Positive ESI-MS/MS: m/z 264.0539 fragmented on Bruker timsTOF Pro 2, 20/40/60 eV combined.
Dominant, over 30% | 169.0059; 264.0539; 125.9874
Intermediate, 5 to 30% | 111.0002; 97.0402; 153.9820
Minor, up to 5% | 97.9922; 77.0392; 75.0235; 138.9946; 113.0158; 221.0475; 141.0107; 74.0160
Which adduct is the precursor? [M+H]+. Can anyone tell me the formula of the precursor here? C12H11ClN3O2+. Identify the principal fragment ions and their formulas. 169.0059 C8H6ClO2+; 111.0002 C6H4Cl+; 97.9922 C5H3Cl+. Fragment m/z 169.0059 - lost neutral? C4H5N3. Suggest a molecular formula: C12H10ClN3O2. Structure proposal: c1(Cl)ccc(C(=O)Nc2cnccn2)c(OC)c1.
